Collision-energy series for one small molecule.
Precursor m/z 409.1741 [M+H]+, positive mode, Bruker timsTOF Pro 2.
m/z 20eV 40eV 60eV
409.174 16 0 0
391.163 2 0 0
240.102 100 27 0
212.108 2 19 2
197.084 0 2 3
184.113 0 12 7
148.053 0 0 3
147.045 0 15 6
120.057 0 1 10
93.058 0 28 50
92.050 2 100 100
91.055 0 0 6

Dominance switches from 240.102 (C15H14NO2+) to 92.050 (C6H6N+) across the collision energy range.
What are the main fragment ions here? 240.102 C15H14NO2+, 93.058 C6H7N+, 92.050 C6H6N+
Top-ranked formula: C21H23F3N2O3
Structural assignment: FC(F)(F)C(O)C1CCCN1C(=O)c1cc(C)c(OCc2cccnc2)c(C)c1
Chemical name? 1-(1-{3,5-dimethyl-4-[(pyridin-3-yl)methoxy]benzoyl}pyrrolidin-2-yl)-2,2,2-trifluoroethan-1-ol
